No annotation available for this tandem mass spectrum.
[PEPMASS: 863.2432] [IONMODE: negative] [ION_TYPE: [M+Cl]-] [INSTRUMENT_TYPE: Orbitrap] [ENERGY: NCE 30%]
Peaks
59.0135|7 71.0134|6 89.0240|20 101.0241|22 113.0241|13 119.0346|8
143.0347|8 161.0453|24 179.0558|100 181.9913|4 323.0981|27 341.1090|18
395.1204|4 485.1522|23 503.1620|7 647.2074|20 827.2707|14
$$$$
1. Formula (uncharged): C30H52O26
2. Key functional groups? alcohol; glycoside
3. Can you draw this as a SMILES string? OCC1OC(OC2(COC3(COC4(COC5(CO)OC(CO)C(O)C5O)OC(CO)C(O)C4O)OC(CO)C(O)C3O)OC(CO)C(O)C2O)C(O)C(O)C1O
4. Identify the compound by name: 1F-Fructofuranosylnystose
